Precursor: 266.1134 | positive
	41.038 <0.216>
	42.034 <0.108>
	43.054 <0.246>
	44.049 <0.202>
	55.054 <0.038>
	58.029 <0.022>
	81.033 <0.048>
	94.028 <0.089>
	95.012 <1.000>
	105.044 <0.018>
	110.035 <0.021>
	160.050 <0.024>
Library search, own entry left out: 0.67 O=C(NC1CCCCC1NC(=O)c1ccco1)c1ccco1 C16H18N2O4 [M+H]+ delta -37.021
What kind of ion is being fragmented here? [M+H]+
Neutral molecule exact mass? 265.1063
Formula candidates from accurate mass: C12H15N3O4 (-0.5 ppm), C13H16FN3S (+4.6 ppm), C9H16FN3O5 (-4.8 ppm); 7 CHNOPSFCl formulas within 5 ppm
Based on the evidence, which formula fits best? C12H15N3O4
Fragment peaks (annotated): 95.012 C5H3O2+; 44.049 C2H6N+; 43.054 C3H7+; 42.034 C2H4N+; 41.038 C3H5+
Enter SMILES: CCCOCC(=O)NCc1noc(-c2ccco2)n1
Instrument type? Orbitrap ID-X
Which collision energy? 60% (normalized)
